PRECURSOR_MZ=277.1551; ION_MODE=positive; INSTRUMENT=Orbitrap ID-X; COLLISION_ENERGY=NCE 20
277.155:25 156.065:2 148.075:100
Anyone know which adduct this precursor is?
[M+H]+
Formula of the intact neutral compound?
C15H20N2O3
Formula, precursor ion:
C15H21N2O3+
Key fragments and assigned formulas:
148.075 C9H10NO+
Unsaturation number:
7
Inferred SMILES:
CN(C)c1ccc(C(=O)N2CCC(C(=O)O)CC2)cc1
